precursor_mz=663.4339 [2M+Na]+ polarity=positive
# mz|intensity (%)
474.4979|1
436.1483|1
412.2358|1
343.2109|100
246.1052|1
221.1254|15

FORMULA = C17H28N4O2
INSTRUMENT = Bruker timsTOF Pro 2
COLLISION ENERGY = 60 eV
CCS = 262.7
